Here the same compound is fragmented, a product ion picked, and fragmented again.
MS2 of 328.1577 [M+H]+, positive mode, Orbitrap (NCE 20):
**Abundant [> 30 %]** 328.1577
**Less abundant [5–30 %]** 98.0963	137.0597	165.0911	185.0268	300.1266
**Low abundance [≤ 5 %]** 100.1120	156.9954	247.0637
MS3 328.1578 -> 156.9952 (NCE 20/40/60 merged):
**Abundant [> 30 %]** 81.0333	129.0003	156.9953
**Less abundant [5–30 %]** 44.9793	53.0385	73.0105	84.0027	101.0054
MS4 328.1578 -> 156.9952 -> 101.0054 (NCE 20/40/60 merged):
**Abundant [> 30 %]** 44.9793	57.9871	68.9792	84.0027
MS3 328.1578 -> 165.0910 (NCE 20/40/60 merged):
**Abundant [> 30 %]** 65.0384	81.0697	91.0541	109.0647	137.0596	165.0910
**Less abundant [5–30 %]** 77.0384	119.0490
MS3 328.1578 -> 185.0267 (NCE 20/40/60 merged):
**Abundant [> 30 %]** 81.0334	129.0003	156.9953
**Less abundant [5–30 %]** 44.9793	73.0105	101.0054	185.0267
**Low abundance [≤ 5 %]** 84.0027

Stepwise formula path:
C16H26NO4S+ -(C6H13NO2S)-> C10H13O2+
C16H26NO4S+ -(C8H17NO)-> C8H9O3S+
formula: C16H25NO4S
smiles: CCOc1ccc(OCC)c(S(=O)(=O)N2CCCCCC2)c1
